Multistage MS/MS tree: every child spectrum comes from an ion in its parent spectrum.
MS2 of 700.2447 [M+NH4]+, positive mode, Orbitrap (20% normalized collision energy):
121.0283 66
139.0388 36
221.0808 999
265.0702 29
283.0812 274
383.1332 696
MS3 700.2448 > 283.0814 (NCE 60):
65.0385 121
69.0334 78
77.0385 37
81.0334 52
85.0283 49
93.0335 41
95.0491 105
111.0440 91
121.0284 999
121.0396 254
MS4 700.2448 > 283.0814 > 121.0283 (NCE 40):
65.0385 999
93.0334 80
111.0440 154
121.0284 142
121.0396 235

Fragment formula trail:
C31H42NO17+ -(C18H27NO10)-> C13H15O7+ -(C6H10O5)-> C7H5O2+
1. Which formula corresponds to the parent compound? C31H38O17
2. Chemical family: Hydroxycinnamic acids and derivatives
3. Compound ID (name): Tenuifoliside A
4. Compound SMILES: COc1cc(C=CC(=O)OC2C(O)C(CO)OC2(CO)OC2OC(COC(=O)c3ccc(O)cc3)C(O)C(O)C2O)cc(OC)c1OC
